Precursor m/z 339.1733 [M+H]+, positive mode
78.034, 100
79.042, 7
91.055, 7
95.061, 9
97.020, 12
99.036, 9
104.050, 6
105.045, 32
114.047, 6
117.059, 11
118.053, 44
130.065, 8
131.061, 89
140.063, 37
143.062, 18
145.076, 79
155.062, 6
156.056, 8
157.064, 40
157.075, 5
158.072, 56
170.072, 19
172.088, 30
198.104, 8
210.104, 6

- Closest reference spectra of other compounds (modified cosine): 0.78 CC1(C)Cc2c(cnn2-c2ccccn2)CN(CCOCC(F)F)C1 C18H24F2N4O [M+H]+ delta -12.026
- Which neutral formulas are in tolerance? C17H26N2O3S (-1.2 ppm), C18H19FN6 (+1.5 ppm), C17H23FN2O4 (+5.4 ppm), C12H23F5N2O3 (+9.3 ppm), C18H24F2N2S (+9.5 ppm); 46 CHNOPSFCl formulas within 10 ppm
- What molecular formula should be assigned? C18H19FN6
- Fragment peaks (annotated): 158.072 C9H8N3+; 145.076 C9H9N2+; 140.063 C6H7FN3+; 131.061 C8H7N2+; 78.034 C5H4N+
- how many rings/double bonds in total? 12
- Structure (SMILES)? CC1(C)Cc2c(cnn2-c2ccccn2)CN(c2cnc(F)cn2)C1
- MS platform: Bruker timsTOF Pro 2
- Collision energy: 60 eV
- Collision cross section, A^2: 178.1
